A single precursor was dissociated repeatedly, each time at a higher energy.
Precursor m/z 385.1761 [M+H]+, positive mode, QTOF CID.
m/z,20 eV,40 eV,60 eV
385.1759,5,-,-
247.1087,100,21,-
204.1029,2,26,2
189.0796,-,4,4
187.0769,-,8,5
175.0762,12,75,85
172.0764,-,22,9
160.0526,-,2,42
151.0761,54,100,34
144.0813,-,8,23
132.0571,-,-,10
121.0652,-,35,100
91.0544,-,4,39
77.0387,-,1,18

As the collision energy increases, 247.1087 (C13H15N2O3+) gives way to 121.0652 (C8H9O+) as the dominant ion.
- Main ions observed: 247.1087 C13H15N2O3+; 204.1029 C12H14NO2+; 175.0762 C11H11O2+; 172.0764 C11H10NO+; 160.0526 C10H8O2+; 151.0761 C9H11O2+; 144.0813 C10H10N+; 132.0571 C9H8O+
- Molecular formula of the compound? C21H24N2O5
- Elucidated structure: COc1ccc(CN2C(=O)NC3CC2(C)Oc2c(OC)cccc23)c(OC)c1
